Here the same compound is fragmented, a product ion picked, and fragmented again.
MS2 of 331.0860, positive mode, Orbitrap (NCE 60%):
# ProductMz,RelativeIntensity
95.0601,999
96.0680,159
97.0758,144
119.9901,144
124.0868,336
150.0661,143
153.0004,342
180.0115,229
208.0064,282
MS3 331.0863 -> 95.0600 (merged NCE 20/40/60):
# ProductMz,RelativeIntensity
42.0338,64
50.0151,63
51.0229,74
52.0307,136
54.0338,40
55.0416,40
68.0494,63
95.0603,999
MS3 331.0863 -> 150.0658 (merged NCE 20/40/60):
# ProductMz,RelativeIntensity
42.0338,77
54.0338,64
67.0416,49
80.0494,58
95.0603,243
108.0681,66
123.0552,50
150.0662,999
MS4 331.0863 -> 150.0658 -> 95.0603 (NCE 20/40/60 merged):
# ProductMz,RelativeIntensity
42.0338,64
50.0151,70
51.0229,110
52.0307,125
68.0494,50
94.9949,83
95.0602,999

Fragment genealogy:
C15H15N4O3S+ -(C10H8N2O3S)-> C5H7N2+
C15H15N4O3S+ -(C8H7NO2S)-> C7H8N3O+ -(C2HNO)-> C5H7N2+
ADDUCT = [M+H]+
FORMULA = C15H14N4O3S
SMILES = COC(=O)c1cc2[nH]c(C(=O)N3Cc4cnn(C)c4C3)cc2s1
